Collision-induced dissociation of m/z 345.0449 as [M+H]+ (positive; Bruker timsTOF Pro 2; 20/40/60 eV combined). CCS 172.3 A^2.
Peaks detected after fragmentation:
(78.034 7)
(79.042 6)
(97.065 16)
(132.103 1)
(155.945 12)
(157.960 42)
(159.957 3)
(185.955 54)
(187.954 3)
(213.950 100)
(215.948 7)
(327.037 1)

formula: C13H17BrN2O4
smiles: c1cc(Br)cn(CC(=O)NCC2(O)CCOC2C)c1=O
